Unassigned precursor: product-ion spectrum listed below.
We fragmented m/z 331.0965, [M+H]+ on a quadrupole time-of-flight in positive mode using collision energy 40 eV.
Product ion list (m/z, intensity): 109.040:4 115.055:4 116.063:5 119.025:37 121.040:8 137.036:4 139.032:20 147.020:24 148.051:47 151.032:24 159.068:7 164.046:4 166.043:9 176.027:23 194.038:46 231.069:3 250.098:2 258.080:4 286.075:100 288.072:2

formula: C16H15ClN4O2
groups: amide; urea; benzene ring; pyridine; aryl chloride
smiles: NC(=O)c1ccc(NC(=O)N2CCc3cc(Cl)ccc3C2)cn1
